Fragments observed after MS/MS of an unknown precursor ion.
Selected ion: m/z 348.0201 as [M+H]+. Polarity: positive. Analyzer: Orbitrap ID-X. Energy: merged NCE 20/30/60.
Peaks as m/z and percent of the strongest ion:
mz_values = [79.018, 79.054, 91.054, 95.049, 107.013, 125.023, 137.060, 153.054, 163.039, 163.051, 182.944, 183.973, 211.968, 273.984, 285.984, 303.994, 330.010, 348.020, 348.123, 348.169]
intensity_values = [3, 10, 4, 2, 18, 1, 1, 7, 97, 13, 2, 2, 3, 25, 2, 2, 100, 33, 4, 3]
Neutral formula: C15H10ClN3O3S. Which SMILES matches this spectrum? O=C(Nc1c(Cl)ccc2nsnc12)c1ccc2c(c1)OCCO2.
